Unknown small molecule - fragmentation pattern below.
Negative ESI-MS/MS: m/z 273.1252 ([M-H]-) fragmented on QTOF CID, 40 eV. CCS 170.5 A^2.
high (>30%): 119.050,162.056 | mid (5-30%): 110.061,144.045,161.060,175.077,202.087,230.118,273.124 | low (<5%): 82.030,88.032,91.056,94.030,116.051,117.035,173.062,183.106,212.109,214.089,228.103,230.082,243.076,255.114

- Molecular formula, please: C15H18N2O3
- 2D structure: c1(C(=O)NC2CCC(=O)NC2C)ccc2c(c1)COC2
